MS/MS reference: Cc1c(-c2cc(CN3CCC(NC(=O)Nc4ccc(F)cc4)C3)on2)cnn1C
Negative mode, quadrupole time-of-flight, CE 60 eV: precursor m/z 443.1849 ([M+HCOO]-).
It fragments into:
# MZ	intensity	Ion
90.0347	0.050	C6H4N-
110.0417	1.000	C6H5FN-
CCS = 204.9
